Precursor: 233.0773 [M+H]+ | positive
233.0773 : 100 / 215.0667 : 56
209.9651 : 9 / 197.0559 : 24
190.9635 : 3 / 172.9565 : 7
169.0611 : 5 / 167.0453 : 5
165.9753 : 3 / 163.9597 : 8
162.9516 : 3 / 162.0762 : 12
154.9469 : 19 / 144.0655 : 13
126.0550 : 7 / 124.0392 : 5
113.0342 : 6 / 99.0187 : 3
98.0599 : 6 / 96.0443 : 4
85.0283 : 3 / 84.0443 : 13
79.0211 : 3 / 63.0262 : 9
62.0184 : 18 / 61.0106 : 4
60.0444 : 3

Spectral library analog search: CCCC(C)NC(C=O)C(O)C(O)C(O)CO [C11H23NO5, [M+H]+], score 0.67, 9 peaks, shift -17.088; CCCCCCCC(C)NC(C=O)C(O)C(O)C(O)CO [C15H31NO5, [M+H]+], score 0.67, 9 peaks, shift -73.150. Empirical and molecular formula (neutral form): C8H12N2O6. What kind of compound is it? Organic acids and derivatives > Carboxylic acids and derivatives > Amino acids, peptides, and analogues. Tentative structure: OCC1C(O)C(O)C(O)C2NC(=O)C(=O)N12. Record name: kifunensine. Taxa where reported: Kitasatospora kifunensis. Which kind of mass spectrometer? Orbitrap ID-X. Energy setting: 20% (normalized).
